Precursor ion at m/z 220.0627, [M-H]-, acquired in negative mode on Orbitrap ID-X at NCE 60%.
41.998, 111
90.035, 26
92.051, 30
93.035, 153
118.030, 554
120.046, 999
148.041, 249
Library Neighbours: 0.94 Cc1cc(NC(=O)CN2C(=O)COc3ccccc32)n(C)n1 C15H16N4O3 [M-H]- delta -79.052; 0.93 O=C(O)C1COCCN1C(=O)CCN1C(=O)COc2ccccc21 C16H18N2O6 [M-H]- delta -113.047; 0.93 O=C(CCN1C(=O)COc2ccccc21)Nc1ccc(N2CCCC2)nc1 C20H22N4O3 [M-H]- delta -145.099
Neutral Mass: 221.0688
Formula: C11H11NO4
Groups: carboxylic acid, lactam, benzene ring
Smiles: O=C(O)CCN1C(=O)COc2ccccc21
